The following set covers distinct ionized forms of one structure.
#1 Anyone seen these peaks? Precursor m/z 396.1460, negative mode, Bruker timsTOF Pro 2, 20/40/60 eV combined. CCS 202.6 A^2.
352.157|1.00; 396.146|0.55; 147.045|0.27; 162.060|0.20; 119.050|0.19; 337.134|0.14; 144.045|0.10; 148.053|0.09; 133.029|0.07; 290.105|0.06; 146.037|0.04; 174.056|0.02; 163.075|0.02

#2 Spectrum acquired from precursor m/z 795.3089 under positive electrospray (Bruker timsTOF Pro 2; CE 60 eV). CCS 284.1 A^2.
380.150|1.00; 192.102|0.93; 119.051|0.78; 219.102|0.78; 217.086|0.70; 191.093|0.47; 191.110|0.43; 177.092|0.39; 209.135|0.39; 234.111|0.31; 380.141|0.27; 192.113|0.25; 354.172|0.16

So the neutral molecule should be 397.1533 from 396.1460 as [M-H]-; 397.1508 from 795.3089 as [2M+H]+.
1. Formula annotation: C22H23NO6
2. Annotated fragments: from the [M-H]- precursor, 352.157 C21H22NO4-; 337.134 C20H19NO4-; 147.045 C9H7O2-; 144.045 C9H6NO-; 119.050 C8H7O-
3. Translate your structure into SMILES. COc1cc2c(cc1OC)C(CC(=O)O)N(C(=O)C1Cc3ccccc3O1)CC2
